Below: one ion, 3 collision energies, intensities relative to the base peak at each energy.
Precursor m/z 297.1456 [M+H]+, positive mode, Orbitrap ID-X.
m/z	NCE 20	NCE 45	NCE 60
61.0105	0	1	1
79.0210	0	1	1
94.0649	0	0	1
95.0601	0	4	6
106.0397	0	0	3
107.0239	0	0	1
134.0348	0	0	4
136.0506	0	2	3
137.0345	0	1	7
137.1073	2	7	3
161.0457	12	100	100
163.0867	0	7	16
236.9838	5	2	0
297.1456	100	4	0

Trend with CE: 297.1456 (C15H17N6O+) dominant early, 161.0457 (C7H5N4O+) dominant late.
Molecular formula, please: C15H16N6O
Structure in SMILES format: C1CCCc2c1nn(C)c2C(=O)Nc1ccc2ncnn2c1
